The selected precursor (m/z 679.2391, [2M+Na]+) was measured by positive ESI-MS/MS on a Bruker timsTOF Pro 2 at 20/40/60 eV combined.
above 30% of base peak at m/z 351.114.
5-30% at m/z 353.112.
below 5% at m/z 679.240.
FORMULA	C18H20N2O2S
